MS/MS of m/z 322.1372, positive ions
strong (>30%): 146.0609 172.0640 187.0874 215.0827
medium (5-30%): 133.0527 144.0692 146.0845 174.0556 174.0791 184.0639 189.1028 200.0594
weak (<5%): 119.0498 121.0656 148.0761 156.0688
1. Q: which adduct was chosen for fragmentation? [M+H]+
2. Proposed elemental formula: C16H17F2N3O2
3. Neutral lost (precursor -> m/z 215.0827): C4H7F2N
4. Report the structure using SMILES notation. COc1ccc(-n2nc(C(=O)NC3(C(F)F)CC3)cc2C)cc1
5. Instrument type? Bruker timsTOF Pro 2
6. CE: 40 eV
7. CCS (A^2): 173.6
